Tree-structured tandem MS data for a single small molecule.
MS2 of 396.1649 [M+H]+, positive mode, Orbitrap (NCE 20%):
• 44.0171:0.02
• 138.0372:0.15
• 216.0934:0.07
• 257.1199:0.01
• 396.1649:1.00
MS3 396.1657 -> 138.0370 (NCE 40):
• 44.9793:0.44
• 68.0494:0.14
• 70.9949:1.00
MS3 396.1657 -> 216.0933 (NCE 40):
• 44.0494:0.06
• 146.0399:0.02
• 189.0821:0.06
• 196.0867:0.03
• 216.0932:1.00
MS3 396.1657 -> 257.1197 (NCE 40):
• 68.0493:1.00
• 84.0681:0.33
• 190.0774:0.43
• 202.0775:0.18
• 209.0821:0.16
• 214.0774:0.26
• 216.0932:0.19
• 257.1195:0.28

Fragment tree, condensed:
C21H23FN5S+ -(C14H15FN4)-> C7H8NS+
C21H23FN5S+ -(C9H12N2S)-> C12H11FN3+
C21H23FN5S+ -(C7H9NS)-> C14H14FN4+
Question: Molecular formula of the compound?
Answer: C21H22FN5S
Question: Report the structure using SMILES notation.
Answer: Fc1c(-c2ccccc2)ncnc1N1CCN(Cc2csc(C3CC3)n2)CC1
